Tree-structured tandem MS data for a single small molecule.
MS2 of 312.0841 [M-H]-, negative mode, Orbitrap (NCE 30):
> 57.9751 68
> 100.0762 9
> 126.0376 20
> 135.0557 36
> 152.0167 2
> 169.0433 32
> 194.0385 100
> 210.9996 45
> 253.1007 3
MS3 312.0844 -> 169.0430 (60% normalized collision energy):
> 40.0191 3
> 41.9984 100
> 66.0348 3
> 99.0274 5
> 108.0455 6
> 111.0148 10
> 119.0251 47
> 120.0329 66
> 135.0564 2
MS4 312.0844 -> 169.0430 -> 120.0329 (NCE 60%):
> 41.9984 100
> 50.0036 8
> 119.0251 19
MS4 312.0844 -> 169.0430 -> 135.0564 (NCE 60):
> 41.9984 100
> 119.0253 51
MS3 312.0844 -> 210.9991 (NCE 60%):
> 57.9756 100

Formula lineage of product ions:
C13H18N3O2S2- -(C6H9NOS)-> C7H9N2OS- -(H2S)-> C7H7N2O-
C13H18N3O2S2- -(C5H11NO)-> C8H7N2OS2-
Q: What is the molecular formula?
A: C13H19N3O2S2
Q: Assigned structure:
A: Cc1sc(NC(=S)NC(=O)CC(C)C)c(C(N)=O)c1C
